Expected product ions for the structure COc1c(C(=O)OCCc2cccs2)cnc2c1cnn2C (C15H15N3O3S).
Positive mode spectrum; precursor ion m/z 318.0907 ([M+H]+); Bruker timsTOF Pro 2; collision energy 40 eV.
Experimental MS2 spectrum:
- HIGH [30-100%]: 111.0270 [C6H7S+] 176.0461 [C8H6N3O2+] 208.0724 [C9H10N3O3+]
- MID [5-30%]: 132.0562 [C7H6N3+] 148.0513 [C7H6N3O+] 164.0828 [C8H10N3O+]
CCS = 171.5
